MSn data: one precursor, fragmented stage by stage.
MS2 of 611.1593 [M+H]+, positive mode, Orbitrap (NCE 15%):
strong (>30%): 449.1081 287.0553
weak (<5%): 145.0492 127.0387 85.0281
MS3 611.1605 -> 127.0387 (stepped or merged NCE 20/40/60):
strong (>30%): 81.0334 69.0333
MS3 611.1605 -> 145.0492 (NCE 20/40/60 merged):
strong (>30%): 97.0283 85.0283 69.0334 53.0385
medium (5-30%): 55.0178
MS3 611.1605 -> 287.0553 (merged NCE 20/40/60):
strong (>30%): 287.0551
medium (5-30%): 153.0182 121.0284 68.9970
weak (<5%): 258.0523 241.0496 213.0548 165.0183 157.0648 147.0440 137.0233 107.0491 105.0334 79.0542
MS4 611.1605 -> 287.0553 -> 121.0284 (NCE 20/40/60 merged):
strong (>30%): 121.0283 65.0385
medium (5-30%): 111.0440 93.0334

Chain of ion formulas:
C27H31O16+ -(C21H24O13)-> C6H7O3+
C27H31O16+ -(C21H22O12)-> C6H9O4+
C27H31O16+ -(C12H20O10)-> C15H11O6+
Q: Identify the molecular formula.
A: C27H30O16
Q: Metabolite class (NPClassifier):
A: Shikimates and Phenylpropanoids > Flavonoids
Q: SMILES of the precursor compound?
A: O=c1c(OC2OC(CO)C(O)C(O)C2O)c(-c2ccc(O)cc2)oc2cc(OC3OC(CO)C(O)C(O)C3O)cc(O)c12
